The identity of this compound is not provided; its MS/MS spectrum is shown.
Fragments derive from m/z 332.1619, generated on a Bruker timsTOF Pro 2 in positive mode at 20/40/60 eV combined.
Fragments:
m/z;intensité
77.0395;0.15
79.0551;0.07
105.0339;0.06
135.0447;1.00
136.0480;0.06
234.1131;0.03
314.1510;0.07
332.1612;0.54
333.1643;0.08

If [M+H]+ is correct, the neutral compound is 332.1619 - 1.0073 = 331.1546 Da.
My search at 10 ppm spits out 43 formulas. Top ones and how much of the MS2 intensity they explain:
C14H22FN3O5 +0.8 ppm, 94%
C10H21N9O2S +2.2 ppm, 94%
C15H18FN7O -3.2 ppm, 94%
C17H21N3O4 +4.3 ppm, 94%
Candidate C17H21N3O4 preferred (+4.3 ppm, RDBE 9); candidates such as C14H22FN3O5 achieve the same coverage only with more heteroatom kinds.
Fragment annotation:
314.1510 C17H20N3O3+, loss of water (H2O)
234.1131 C13H16NO3+, loss of C4H6N2O
135.0447 C8H7O2+, loss of C9H15N3O2
105.0339 C7H5O+, loss of C10H17N3O3
79.0551 C6H7+, loss of C11H15N3O4
77.0395 C6H5+, loss of C11H17N3O4; phenyl
The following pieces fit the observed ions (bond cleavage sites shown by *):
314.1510 *C1(Cc2nc(C)no2)CCCN(Cc2cccc3c2OCO3)C1
234.1131 *C1(O)CCCN(Cc2cccc3c2OCO3)C1
135.0447 *Cc1cccc2c1OCO2
Pretty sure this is Cc1noc(CC2(O)CCCN(Cc3cccc4c3OCO4)C2)n1 - formula checks out as C17H21N3O4.
